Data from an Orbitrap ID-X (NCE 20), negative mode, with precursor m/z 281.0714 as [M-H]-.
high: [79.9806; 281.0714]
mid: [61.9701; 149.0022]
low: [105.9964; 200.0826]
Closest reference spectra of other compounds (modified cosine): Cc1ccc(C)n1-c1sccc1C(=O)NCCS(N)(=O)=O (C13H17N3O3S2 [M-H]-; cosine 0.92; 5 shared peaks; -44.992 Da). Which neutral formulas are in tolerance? C11H14N4O3S (+0.1 ppm), C9H16FN2O5P (+2.1 ppm), C19H10N2O (-2.3 ppm), C11H12ClFN6 (-3.3 ppm), C10H18O7S (+4.8 ppm); 17 CHNOPSFCl formulas within 5 ppm. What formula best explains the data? C11H14N4O3S. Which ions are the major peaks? 200.0826 C11H10N3O-; 149.0022 C3H5N2O3S-; 105.9964 C2H4NO2S-; 79.9806 H2NO2S-; 61.9701 NOS-. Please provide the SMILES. S(N)(=O)(=O)CCNC(=O)c1ccc2cncn2c1C.
